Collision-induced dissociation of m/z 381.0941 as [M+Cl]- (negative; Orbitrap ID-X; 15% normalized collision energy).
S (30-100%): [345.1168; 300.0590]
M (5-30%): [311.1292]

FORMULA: C20H18N4S
FRAGMENTS: 345.1168 C20H17N4S-
NEUTRAL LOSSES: ClH (hydrogen chloride) to 345.1168
SMILES: CCNC(=S)Nc1ccc(-c2nccc3c2[nH]c2ccccc23)cc1
NAME: N-[4-(9H-beta-carbolin-1-yl)phenyl]-N'-ethylthiourea
